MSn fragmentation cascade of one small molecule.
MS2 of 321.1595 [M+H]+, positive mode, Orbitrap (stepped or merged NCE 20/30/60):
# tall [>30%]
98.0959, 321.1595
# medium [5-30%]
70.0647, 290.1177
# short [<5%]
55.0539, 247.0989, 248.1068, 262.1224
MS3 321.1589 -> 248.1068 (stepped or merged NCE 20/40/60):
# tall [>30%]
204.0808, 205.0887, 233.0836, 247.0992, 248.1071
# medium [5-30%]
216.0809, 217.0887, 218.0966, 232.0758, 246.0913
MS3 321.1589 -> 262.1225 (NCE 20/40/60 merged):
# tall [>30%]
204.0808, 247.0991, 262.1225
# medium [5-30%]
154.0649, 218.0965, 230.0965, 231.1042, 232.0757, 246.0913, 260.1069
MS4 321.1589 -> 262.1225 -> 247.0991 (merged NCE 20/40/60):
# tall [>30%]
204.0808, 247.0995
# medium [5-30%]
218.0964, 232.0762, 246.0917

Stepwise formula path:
C20H21N2O2+ -(C3H7NO)-> C17H14NO+
C20H21N2O2+ -(C2H5NO)-> C18H16NO+ -(CH3)-> C17H13NO+
{"formula": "C20H20N2O2", "smiles": "c12ccccc1-c1cccc(NC(=O)CN3CCCCC3)c1C2=O"}
